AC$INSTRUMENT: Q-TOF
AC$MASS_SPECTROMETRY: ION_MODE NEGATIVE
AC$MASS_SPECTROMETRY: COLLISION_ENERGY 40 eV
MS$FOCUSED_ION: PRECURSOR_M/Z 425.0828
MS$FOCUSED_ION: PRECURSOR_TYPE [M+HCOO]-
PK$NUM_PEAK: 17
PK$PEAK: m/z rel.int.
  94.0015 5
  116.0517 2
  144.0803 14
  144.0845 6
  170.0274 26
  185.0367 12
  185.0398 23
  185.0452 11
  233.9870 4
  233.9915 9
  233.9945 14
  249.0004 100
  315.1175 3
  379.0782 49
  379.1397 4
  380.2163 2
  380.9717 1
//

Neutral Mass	380.0864
Precursor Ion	C18H21N2O6S2-
Fragments	379.0782 C17H19N2O4S2-, 249.0004 C7H9N2O4S2-, 233.9915 C7H8NO4S2-, 170.0274 C7H8NO2S-, 144.0803 C10H10N-
Neutral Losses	CH2O2 (formic acid from the adduct) to 379.0782
Formula	C17H20N2O4S2
Rdbe	9
Groups	sulfonamide; benzene ring
Smiles	CNS(=O)(=O)c1cccc(S(=O)(=O)NC2CCc3cc(C)ccc32)c1
